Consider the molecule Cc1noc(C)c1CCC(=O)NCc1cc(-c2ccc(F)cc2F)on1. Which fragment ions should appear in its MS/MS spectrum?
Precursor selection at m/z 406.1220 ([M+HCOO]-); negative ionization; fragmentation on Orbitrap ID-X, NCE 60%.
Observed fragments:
major at m/z 44.9976, 65.9979 [C3NO-].
moderate at m/z 138.0152, 160.0194, 180.0257.
minor at m/z 113.0202.
